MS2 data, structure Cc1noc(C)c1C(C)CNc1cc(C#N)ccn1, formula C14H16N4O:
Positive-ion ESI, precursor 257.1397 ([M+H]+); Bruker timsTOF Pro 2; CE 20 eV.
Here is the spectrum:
# FAINT
79.0545	81.0703	110.0604 [C6H8NO+]	160.0870 [C9H10N3+]
# MODERATE
95.0733 [C6H9N+]	96.0812 [C6H10N+]	257.1402 [C14H17N4O+]
# INTENSE
138.0916 [C8H12NO+]
Collision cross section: 159.9
